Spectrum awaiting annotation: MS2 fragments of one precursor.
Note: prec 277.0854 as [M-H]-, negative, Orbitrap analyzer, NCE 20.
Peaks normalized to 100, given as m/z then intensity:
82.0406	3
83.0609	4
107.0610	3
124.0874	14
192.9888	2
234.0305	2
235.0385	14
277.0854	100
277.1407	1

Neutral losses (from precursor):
C3H6 (propene) to 235.0385
What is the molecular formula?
C13H15ClN4O
Which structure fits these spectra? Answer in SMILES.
CC(C)n1ncc(C(=O)Nc2ccc(Cl)cc2)c1N
